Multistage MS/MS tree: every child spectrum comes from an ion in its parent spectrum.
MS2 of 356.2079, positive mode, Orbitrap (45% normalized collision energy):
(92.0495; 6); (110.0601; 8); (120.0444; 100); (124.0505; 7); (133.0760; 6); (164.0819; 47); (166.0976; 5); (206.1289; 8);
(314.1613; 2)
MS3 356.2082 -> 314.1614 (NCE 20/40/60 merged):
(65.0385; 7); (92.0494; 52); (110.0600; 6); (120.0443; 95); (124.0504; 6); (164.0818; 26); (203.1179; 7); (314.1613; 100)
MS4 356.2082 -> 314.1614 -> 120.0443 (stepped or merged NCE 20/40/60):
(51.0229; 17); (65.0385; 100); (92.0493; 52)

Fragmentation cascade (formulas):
C19H26N5O2+ -(C3H6)-> C16H20N5O2+ -(C9H14N4O)-> C7H6NO+
Adduct	[M+H]+
Formula	C19H25N5O2
Smiles	CCCOc1nccnc1N1CCC(N(C)C(=O)c2ccc(C)nc2)C1
Name	N,6-DIMETHYL-N-[1-(3-PROPOXYPYRAZIN-2-YL)PYRROLIDIN-3-YL]PYRIDINE-3-CARBOXAMIDE
